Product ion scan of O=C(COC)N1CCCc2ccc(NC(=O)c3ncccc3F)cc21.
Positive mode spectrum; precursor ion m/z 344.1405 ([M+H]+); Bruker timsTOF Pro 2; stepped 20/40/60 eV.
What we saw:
76.019 37; 96.025 330 = C5H3FN+; 98.041 89 = C5H5FN+; 124.020 98 = C6H3FNO+; 144.082 119; 172.068 82; 173.073 52; 174.080 86; 187.088 596; 215.082 60; 284.121 1000 = C16H15FN3O+; 292.109 41; 294.104 154 = C17H13FN3O+; 312.115 87 = C17H15FN3O2+; 326.131 121 = C18H17FN3O2+; 344.141 321 = C18H19FN3O3+
